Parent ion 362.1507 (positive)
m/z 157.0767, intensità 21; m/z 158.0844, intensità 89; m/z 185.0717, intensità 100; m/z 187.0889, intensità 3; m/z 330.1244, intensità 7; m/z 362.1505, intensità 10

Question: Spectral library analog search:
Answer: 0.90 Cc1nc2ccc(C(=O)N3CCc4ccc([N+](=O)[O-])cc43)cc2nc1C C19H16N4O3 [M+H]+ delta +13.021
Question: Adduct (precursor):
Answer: [M+H]+
Question: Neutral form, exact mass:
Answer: 361.1426
Question: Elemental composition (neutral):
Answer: C21H19N3O3
Question: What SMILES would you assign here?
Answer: COC(=O)c1ccc2c(c1)CCN2C(=O)c1ccc2nc(C)c(C)nc2c1
Question: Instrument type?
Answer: Bruker timsTOF Pro 2
Question: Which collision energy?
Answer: 40 eV
Question: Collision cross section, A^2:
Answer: 197.0
